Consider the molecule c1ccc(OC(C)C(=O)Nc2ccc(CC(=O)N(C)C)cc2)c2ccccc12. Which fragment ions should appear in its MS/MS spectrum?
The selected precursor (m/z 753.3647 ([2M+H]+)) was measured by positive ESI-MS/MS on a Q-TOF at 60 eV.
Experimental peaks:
DOMINANT, > 30 %: 377.1860 [C23H25N2O3+], 205.1328 [C12H17N2O+], 179.1167, 171.0812 [C12H11O+], 162.0910 [C10H12NO+], 160.0757 [C10H10NO+]
INTERMEDIATE, 5–30 %: 199.0761 [C13H11O2+], 179.1089, 145.0647 [C10H9O+], 86.0599 [C4H8NO+]
